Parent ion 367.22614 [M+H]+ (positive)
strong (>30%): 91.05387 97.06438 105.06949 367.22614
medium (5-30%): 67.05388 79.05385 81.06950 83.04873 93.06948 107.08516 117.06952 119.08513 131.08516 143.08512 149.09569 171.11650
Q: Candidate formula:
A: C24H30O3
Q: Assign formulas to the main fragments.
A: 105.06949 C8H9+, 97.06438 C6H9O+, 91.05387 C7H7+
Q: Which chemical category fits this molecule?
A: Steroid lactones
Q: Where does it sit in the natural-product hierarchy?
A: Terpenoids; Steroids; Androstane steroids
Q: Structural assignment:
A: CC12CCC(=O)C=C1C1CC1C1C2CCC2(C)C1C1CC1C21CCC(=O)O1
Q: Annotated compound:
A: Drospirenone
Q: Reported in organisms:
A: Macaca fascicularis
Q: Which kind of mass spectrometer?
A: Orbitrap ID-X
Q: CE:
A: stepped or merged NCE 20/30/60
